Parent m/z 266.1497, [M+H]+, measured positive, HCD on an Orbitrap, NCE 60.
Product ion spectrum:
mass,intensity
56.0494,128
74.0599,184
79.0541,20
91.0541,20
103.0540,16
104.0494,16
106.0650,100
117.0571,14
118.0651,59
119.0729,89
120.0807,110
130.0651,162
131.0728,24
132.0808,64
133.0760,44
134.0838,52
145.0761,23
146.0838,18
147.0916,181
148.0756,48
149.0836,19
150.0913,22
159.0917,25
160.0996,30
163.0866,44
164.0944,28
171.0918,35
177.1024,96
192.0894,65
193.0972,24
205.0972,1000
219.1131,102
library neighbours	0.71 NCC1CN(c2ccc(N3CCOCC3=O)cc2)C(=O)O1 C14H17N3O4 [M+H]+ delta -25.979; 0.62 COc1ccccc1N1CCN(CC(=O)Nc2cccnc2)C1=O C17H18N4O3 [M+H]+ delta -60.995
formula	C13H19N3O3
smiles	NCC(O)CNc1ccc(N2CCOCC2=O)cc1
